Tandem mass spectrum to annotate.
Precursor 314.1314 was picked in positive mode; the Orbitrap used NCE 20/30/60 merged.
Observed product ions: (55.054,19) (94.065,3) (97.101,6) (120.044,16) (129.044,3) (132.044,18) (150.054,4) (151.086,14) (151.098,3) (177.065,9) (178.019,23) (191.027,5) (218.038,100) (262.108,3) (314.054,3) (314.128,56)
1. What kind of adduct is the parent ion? [M+H]+
2. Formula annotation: C17H19N3OS
3. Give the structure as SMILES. N#CCSc1nc2ccccc2c(=O)n1CC1CCCCC1
